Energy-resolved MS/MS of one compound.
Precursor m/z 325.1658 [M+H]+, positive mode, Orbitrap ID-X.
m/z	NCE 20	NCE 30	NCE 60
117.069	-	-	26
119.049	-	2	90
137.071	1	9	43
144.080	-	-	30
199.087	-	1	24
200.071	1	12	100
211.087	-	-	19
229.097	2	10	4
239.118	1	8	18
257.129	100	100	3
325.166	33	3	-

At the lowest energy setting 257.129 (C15H17N2O2+) is the base peak; at the highest, 200.071 (C12H10NO2+) is.
Top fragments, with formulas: 257.129 C15H17N2O2+; 239.118 C15H15N2O+; 229.097 C13H13N2O2+; 211.087 C13H11N2O+; 200.071 C12H10NO2+; 199.087 C12H11N2O+; 144.080 C10H10N+; 137.071 C7H9N2O+. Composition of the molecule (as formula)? C18H20N4O2. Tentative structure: Cc1ccc(-c2cc(CC(=O)NCCCn3ccnc3)no2)cc1.
